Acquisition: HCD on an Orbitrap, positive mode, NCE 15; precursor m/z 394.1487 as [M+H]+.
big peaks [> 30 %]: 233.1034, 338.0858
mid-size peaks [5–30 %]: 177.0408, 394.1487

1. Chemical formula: C18H18F3N5O2
2. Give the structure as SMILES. CC(C)(C)n1ncc2c(=O)n(CC(=O)Nc3ccccc3C(F)(F)F)cnc21
